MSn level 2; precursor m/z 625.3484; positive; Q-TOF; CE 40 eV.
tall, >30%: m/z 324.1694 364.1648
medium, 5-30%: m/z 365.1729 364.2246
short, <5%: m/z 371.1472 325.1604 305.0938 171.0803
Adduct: [2M+Na]+
Formula: C17H23N3O2
Fragments: 324.1694 C17H23N3NaO2+
Rdbe: 8
Smiles: Cc1ccccc1C1(CNC(=O)N2CCNC(=O)C2C)CC1
Name: 2-methyl-N-{[1-(2-methylphenyl)cyclopropyl]methyl}-3-oxopiperazine-1-carboxamide
